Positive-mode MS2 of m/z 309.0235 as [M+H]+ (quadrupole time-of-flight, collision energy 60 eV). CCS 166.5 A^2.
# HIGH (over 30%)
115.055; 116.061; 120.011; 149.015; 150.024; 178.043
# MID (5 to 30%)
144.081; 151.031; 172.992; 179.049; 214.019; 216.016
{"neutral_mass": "308.0153", "fragments": "178.043 C10H9ClN+; 150.024 C9H7Cl+; 149.015 C9H6Cl+; 120.011 C3H6NO2S+; 115.055 C9H7+", "formula": "C11H14Cl2N2O2S", "smiles": "NS(=O)(=O)CCN1CCc2cc(Cl)cc(Cl)c2C1"}
